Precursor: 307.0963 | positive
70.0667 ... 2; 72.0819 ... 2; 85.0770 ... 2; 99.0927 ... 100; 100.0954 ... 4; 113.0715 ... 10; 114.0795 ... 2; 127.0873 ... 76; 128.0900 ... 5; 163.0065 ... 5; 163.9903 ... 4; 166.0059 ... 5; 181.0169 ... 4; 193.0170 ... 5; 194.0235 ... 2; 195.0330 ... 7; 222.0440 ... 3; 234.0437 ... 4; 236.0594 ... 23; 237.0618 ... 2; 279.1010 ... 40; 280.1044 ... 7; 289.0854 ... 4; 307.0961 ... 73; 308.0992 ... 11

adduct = [M+H]+
formula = C14H15ClN4O2
neutral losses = CO (carbon monoxide) to 279.1010
smiles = CN1CCN(Cc2nc3ccc(Cl)cc3c(=O)[nH]2)CC1=O
name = 6-chloro-2-[(4-methyl-3-oxopiperazin-1-yl)methyl]-3,4-dihydroquinazolin-4-one
instrument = Bruker timsTOF Pro 2
collision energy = 20/40/60 eV combined
ccs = 172.4
